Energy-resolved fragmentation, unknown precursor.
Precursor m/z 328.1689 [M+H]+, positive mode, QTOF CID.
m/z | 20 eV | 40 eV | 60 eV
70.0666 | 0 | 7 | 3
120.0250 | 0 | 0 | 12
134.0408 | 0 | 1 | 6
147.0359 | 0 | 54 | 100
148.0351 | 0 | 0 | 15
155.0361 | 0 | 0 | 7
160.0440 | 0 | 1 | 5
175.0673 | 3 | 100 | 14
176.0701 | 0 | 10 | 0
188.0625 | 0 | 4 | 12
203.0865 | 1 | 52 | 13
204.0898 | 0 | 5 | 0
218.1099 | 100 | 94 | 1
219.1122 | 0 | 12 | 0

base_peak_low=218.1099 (C12H13FN3+); base_peak_high=147.0359 (C8H4FN2+)
FRAGMENTS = 218.1099 C12H13FN3+; 188.0625 C10H7FN3+; 175.0673 C10H8FN2+; 147.0359 C8H4FN2+; 120.0250 C7H3FN+
FORMULA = C16H18FN7
SMILES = N#Cc1ccc(N2CCN(Cc3nnnn3C3CC3)CC2)c(F)c1
NAME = 4-{4-[(1-cyclopropyl-1H-1,2,3,4-tetrazol-5-yl)methyl]piperazin-1-yl}-3-fluorobenzonitrile
